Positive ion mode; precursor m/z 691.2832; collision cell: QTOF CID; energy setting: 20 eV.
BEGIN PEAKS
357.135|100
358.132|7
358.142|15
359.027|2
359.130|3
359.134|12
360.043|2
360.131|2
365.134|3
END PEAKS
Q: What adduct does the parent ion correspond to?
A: [2M+Na]+
Q: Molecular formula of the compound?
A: C16H22N4O2S
